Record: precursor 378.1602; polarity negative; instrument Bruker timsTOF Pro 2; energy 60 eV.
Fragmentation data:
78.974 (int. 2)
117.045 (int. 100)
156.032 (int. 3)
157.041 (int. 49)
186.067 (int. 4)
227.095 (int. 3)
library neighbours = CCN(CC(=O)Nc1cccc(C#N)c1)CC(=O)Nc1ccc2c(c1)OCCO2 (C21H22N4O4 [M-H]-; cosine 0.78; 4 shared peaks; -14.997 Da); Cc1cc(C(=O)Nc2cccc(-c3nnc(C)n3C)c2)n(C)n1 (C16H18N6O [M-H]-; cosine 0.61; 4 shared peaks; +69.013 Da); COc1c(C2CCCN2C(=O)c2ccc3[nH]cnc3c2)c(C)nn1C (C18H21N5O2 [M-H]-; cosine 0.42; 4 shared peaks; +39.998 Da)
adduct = [M-H]-
candidate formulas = C17H25N5O3S (-0.9 ppm), C11H24F3N5O6 (-1.0 ppm), C19H26ClN3O3 (+3.2 ppm), C17H25F4N3S (-8.1 ppm), C18H23F2N5S (+8.6 ppm); 76 CHNOPSFCl formulas within 10 ppm
formula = C17H25N5O3S
fragments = 227.095 C12H11N4O-, 157.041 C9H5N2O-, 117.045 C7H5N2-
groups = amide, tertiary amine, nitrile, sulfonamide, benzene ring, piperazine
smiles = CCN(CC)S(=O)(=O)N1CCN(CC(=O)Nc2ccc(C#N)cc2)CC1
